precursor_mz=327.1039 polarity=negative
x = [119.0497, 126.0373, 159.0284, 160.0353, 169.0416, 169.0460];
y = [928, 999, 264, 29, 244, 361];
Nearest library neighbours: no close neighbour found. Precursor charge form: [M-H]-. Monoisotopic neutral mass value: 328.1106. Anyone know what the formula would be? C15H16N6OS. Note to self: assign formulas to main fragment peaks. 169.0460 C7H9N2OS-, 126.0373 C6H8NS-, 119.0497 C8H7O-. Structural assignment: c1cc(-c2nnn[nH]2)ccc1CNC(=O)c1cnc(CCC)s1. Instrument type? Bruker timsTOF Pro 2. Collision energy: 40 eV. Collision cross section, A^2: 194.3.
